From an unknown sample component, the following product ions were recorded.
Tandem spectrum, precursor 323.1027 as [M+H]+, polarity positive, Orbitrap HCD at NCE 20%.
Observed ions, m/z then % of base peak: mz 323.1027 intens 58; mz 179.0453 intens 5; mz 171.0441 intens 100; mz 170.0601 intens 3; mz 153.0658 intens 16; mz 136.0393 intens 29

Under [M+H]+, neutral M equals 323.1027 - 1.0073 = 322.0954 Da.
Within 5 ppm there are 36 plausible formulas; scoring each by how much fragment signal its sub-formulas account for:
C18H14N2O4 +0.2 ppm, 100%
C13H15ClN6O2 +2.9 ppm, 100%
C15H15FN2O5 -3.3 ppm, 100%
Fragment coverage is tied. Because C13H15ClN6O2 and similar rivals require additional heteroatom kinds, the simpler C18H14N2O4 is chosen (+0.2 ppm; RDBE 13).
Here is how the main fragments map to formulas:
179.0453 C8H7N2O3+, loss of C10H8O
171.0441 C11H7O2+, loss of C7H8N2O2
170.0601 C11H8NO+, loss of C7H7NO3
153.0658 C7H9N2O2+, loss of C11H6O2
136.0393 C7H6NO2+, loss of C11H9NO2
Candidate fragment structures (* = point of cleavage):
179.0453 *C(=O)NN=Cc1ccc(O)c(O)c1
171.0441 *C(=O)c1cc2ccccc2cc1O
170.0601 *NC(=O)c1cc2ccccc2cc1*
153.0658 *NN=Cc1ccc(O)c(O)c1
Identified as Dynasore (C18H14N2O4); SMILES: O=C(NN=Cc1ccc(O)c(O)c1)c1cc2ccccc2cc1O
Some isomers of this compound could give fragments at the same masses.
